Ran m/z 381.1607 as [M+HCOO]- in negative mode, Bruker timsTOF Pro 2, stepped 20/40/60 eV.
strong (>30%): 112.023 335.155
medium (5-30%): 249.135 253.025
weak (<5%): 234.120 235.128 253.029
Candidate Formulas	C16H24N4O2S (+1.5 ppm), C11H25ClN8S (+4.0 ppm), C8H23ClF2N8O2 (+7.3 ppm); 43 CHNOPSFCl formulas within 10 ppm
Formula	C16H24N4O2S
Fragments	335.155 C16H23N4O2S-, 112.023 C5H6NS-
Smiles	CCc1cnc(C(C)NC(=O)NCC2CC(=O)N(C3CC3)C2)s1
